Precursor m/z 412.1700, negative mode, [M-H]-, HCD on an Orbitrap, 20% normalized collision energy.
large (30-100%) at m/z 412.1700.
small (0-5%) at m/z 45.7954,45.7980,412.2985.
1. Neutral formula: C22H27N3O3S
2. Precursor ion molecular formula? C22H26N3O3S-
